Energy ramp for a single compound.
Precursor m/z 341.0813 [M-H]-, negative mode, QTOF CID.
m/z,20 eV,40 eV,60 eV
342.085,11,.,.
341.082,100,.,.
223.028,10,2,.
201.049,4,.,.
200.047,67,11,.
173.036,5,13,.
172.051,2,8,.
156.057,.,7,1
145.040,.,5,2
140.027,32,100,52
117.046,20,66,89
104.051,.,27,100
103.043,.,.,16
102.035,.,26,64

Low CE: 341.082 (C17H14ClN4O2-) most intense. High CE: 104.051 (C7H6N-) most intense.
- Propose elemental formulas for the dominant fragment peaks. 200.047 C10H6N3O2-; 173.036 C9H5N2O2-; 140.027 C7H7ClN-; 117.046 C7H5N2-; 104.051 C7H6N-; 103.043 C7H5N-; 102.035 C7H4N-
- Give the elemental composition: C17H15ClN4O2
- Elucidated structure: Cc1ccc(NC(=O)CNC(=O)c2cnn3ccccc23)c(Cl)c1
